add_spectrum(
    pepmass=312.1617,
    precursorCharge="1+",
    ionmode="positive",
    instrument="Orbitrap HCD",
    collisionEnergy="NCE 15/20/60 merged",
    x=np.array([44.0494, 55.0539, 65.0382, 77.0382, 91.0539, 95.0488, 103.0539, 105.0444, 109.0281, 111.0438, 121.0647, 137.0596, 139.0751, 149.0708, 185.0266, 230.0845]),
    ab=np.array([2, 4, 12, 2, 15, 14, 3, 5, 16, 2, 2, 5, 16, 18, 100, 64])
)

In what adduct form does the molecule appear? [M+H]+. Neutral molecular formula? C16H25NO3S. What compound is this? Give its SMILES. CCOc1ccc(S(=O)(=O)N(CC)C2CCCCC2)cc1.
